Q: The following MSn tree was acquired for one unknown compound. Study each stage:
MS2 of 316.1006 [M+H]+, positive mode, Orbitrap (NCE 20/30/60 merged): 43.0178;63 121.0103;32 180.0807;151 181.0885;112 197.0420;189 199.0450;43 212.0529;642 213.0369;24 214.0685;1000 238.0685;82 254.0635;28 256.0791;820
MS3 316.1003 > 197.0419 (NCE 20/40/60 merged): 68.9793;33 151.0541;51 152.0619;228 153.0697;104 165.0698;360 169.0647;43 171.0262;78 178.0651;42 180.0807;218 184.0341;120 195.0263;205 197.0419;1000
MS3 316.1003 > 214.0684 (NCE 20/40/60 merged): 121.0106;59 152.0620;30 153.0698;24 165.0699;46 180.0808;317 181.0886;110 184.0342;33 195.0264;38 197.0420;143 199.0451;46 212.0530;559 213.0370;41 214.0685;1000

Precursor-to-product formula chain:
C17H18NO3S+ -(C4H9NO3)-> C13H9S+
C17H18NO3S+ -(C4H6O3)-> C13H12NS+
Which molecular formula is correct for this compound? C17H17NO3S. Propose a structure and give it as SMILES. CC(=O)Nc1ccc(Sc2ccccc2COC(C)=O)cc1.
